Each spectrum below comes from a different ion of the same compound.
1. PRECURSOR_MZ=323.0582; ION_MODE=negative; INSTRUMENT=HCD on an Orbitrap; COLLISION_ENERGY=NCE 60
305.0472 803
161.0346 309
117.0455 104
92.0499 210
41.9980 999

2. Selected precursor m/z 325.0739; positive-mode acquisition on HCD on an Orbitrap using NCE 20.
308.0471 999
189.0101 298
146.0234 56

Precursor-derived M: 324.0655 from 323.0582 as [M-H]-, 324.0666 from 325.0739 as [M+H]+.
Which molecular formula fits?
C18H13ClN2O2
Annotated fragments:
from the [M+H]+ precursor, 308.0471 C18H11ClNO2+; 189.0101 C11H6ClO+; 146.0234 C8H4NO2+
What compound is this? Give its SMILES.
NC(=O)c1ccccc1NC(=O)c1cccc2c(Cl)cccc12
